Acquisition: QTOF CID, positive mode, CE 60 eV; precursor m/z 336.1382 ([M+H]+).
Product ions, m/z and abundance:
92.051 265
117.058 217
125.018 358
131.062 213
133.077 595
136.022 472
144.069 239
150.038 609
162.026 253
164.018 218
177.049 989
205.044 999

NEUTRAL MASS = 335.1304
FORMULA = C16H21N3O3S
RDBE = 8
GROUPS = ester; amide; thiazole
SMILES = Cc1cc(C(=O)NCCC(=O)OC(C)C)c(C)n1-c1nccs1
NAME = propan-2-yl 3-{[2,5-dimethyl-1-(1,3-thiazol-2-yl)-1H-pyrrol-3-yl]formamido}propanoate
